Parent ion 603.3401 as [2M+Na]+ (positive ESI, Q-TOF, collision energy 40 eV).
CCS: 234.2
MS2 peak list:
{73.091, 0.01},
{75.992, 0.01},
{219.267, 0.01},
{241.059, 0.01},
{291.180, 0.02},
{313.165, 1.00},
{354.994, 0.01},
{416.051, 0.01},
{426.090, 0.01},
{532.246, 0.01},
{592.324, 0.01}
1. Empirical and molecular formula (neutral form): C15H22N4O2
2. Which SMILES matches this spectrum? CC(=O)N1CCOC2CCN(c3ncc(C)c(C)n3)CC21
